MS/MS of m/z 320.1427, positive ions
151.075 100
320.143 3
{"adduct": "[M+H]+", "neutral_mass": "319.1354", "candidate_formulas": "C16H21N3O2S (-0.1 ppm), C14H23FNO4P (+1.7 ppm), C11H24F3N3S2 (-3.0 ppm); 22 CHNOPSFCl formulas within 5 ppm", "formula": "C16H21N3O2S", "smiles": "COc1ccc(CNCCCSc2ncccn2)c(OC)c1", "instrument": "Orbitrap ID-X", "collision_energy": "15% (normalized)"}
